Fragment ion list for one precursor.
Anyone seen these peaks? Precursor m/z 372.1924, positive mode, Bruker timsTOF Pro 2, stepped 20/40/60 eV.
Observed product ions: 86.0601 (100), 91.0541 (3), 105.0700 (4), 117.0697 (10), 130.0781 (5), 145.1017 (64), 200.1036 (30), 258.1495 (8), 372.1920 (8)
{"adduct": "[M+H]+", "formula": "C20H25N3O4", "smiles": "COCc1nc(C2COCCN2C(=O)Cc2ccc3c(c2)CCCC3)no1"}
